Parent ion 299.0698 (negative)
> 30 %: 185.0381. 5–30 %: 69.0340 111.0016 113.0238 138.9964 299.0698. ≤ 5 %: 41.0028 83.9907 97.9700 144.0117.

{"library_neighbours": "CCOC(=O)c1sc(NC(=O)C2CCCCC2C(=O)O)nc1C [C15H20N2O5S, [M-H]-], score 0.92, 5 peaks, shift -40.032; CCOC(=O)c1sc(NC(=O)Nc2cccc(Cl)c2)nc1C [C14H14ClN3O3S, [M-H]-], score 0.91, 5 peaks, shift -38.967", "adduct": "[M-H]-", "candidate_formulas": "C15H12F4O2 (-0.9 ppm), C12H19ClF2O2S (+2.8 ppm), C12H16N2O5S (-3.1 ppm), C16H8N6O (+3.7 ppm); 30 CHNOPSFCl formulas within 5 ppm", "formula": "C12H16N2O5S", "smiles": "CCOC(=O)c1sc(NC(=O)CCCC(=O)O)nc1C", "name": "5-{[5-(ethoxycarbonyl)-4-methyl-1,3-thiazol-2-yl]amino}-5-oxopentanoic acid", "instrument": "Orbitrap ID-X", "collision_energy": "merged NCE 20/30/60"}
